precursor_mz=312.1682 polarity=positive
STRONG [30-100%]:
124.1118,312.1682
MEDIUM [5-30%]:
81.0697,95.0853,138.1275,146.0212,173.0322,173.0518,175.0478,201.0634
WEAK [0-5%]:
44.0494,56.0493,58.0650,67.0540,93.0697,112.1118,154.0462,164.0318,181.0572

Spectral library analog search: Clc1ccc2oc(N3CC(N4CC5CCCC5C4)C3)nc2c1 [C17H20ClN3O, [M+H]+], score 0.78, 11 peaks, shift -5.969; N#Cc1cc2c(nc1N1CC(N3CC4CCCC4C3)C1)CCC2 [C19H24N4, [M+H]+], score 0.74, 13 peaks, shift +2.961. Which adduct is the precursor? [M+H]+. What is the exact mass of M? 311.1609. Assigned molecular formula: C16H20F3N3. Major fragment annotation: 175.0478 C7H6F3N2+, 138.1275 C9H16N+, 124.1118 C8H14N+. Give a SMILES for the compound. FC(F)(F)c1cc(N2CC(N3CC4CCCC4C3)C2)ccn1. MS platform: Orbitrap ID-X. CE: NCE 20/45/60 merged.
